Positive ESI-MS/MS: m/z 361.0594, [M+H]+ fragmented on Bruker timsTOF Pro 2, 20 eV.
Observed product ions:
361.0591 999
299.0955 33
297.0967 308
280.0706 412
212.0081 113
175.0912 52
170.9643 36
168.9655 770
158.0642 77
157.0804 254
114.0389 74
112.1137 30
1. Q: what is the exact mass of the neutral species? 360.0507
2. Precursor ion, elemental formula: C14H22BrN2O2S+
3. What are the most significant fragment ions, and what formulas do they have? 175.0912 C7H15N2OS+, 168.9655 C7H6Br+, 158.0642 C7H12NOS+, 157.0804 C7H13N2S+, 114.0389 C5H8NS+
4. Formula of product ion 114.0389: C5H8NS+
5. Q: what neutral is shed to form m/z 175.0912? C7H7BrO
6. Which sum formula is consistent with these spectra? C14H21BrN2O2S
7. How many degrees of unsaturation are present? 5
8. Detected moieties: primary amine; sulfonamide; benzene ring; piperidine; aryl bromide
9. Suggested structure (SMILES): CC(N)C1CCCN(S(=O)(=O)Cc2ccc(Br)cc2)C1
